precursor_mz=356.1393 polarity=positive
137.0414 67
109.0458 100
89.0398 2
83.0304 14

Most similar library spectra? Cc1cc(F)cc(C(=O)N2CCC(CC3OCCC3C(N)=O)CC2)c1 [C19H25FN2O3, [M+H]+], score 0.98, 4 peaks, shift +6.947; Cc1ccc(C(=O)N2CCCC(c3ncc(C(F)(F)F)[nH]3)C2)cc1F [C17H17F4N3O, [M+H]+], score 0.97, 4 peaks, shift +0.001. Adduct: [M+H]+. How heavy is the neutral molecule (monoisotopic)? 355.1308. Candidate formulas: C9H16F3N9O3 (-2.2 ppm), C17H17F4N3O (+3.5 ppm), C9H22ClN9O2S (+4.1 ppm); 73 CHNOPSFCl formulas within 10 ppm. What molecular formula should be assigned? C17H17F4N3O. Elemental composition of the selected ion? C17H18F4N3O+. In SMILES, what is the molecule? Cc1cc(C(=O)N2CCCC(c3ncc(C(F)(F)F)[nH]3)C2)ccc1F. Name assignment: 1-(4-fluoro-3-methylbenzoyl)-3-[5-(trifluoromethyl)-1H-imidazol-2-yl]piperidine. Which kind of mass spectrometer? Bruker timsTOF Pro 2. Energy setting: 60 eV. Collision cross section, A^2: 178.9.
